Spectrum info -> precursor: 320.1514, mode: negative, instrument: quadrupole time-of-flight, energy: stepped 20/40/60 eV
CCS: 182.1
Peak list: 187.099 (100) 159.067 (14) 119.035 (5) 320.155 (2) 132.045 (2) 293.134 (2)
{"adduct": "[M-H]-", "formula": "C18H19N5O", "smiles": "N#Cc1nccnc1N1CCCC(CNC(=O)c2ccccc2)C1"}
